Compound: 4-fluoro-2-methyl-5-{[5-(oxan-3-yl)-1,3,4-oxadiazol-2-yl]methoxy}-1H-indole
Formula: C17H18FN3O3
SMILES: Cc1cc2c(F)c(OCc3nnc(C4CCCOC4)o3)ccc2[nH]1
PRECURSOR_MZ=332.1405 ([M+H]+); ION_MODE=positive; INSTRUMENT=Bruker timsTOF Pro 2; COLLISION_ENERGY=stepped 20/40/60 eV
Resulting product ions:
85.0652 74 C5H9O+
130.0658 43
136.0563 76 C8H7FN+
164.0510 551 C9H7FNO+
165.0586 999 C9H8FNO+
168.0895 520 C8H12N2O2+
178.0666 405 C10H9FNO+
185.0714 40
200.0823 229 C11H10N3O+
203.0619 55
312.1352 175 C17H18N3O3+
332.1417 459 C17H19FN3O3+
CCS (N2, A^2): 177.8
